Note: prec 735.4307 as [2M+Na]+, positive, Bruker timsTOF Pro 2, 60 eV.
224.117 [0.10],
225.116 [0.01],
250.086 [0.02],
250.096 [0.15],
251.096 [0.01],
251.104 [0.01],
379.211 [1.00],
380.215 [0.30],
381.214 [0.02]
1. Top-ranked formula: C20H28N4O2
2. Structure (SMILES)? Cc1cc(C)cc(-n2nc(NC(=O)NC(C)C3CCOCC3)cc2C)c1
